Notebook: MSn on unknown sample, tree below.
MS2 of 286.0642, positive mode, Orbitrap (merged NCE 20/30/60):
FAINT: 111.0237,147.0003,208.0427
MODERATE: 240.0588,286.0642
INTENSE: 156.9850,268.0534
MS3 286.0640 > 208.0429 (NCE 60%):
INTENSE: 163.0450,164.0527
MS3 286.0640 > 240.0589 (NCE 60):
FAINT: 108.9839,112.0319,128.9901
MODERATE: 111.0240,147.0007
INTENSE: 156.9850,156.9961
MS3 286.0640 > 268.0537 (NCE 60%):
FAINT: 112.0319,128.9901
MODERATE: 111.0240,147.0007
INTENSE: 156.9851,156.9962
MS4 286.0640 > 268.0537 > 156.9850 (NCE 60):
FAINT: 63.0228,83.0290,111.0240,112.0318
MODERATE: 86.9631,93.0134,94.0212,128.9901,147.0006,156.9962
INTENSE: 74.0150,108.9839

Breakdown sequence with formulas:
C13H14ClFNO3+ -(CH2O2)-> C12H12ClFNO+
C13H14ClFNO3+ -(H2O)-> C13H12ClFNO2+ -(C6H9NO)-> C7H3ClFO+
ADDUCT: [M+H]+
FORMULA: C13H13ClFNO3
SMILES: c1c(Cl)ccc(F)c1C(=O)N1CCCC(C(=O)O)C1
